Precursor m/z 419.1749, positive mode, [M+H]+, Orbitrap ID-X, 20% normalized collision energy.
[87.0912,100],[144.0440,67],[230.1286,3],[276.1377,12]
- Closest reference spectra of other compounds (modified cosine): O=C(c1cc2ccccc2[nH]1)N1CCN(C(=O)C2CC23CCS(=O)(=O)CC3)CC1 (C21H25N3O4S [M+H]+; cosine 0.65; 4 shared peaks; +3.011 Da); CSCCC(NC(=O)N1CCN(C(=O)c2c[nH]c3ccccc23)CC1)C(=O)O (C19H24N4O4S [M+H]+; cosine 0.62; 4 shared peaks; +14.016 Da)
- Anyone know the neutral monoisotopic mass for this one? 418.1675
- What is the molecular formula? C20H26N4O4S
- Compound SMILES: N1(C(=O)c2c[nH]c3ccccc23)CCN(C(=O)NC(CCSC)C(=O)OC)CC1
